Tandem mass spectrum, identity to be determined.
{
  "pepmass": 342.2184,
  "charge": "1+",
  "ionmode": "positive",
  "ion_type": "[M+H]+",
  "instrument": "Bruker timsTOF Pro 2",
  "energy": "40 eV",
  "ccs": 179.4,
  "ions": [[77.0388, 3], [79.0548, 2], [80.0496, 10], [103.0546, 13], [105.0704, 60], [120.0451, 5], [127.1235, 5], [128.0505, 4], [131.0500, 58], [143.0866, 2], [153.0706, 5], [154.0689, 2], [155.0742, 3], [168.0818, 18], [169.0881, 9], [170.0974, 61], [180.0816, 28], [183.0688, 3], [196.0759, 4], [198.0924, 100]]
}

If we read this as [M+H]+, the neutral should be 342.2184 - 1.0073 = 341.2111 Da.
Filtering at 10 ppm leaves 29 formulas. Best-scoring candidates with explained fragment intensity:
C11H29FN7O2P +2.0 ppm, 71%
C20H27N3O2 +2.3 ppm, 96%
C15H28ClN7 +4.8 ppm, 65%
The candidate C20H27N3O2 wins on explained fragment intensity; error +2.3 ppm, RDBE 9.
My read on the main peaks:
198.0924 C13H12NO+, loss of C7H16N2O
180.0816 C13H10N+, loss of C7H18N2O2
170.0974 C12H12N+, loss of C8H16N2O2
168.0818 C12H10N+, loss of C8H18N2O2
105.0704 C8H9+, loss of C12H19N3O2
103.0546 C8H7+, loss of C12H21N3O2
80.0496 C5H6N+, loss of C15H22N2O2
Likely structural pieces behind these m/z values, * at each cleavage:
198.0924 *C(=O)c1cccn1CCc1ccccc1
170.0974 *c1cccn1CCc1ccccc1
168.0818 *c1cccn1CCc1ccccc1
105.0704 *CCc1ccccc1
The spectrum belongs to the C20H27N3O2 compound CC(O)CN1CCN(C(=O)c2cccn2CCc2ccccc2)CC1.
